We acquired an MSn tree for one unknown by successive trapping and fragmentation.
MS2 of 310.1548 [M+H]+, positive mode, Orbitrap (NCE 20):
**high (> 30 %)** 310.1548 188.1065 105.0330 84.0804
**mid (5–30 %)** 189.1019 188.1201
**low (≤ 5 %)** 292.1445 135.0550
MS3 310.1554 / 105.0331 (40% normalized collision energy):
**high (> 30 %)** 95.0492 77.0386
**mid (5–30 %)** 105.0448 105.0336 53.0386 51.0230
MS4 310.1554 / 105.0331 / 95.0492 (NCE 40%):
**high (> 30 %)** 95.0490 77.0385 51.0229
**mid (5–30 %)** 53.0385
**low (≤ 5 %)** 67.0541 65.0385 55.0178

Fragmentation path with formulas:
C18H20N3O2+, minus C11H15N3O gives C7H5O+
Proposed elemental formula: C18H19N3O2. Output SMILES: O=C(NC1CCCN(C(=O)c2ccccc2)C1)c1ccccn1.
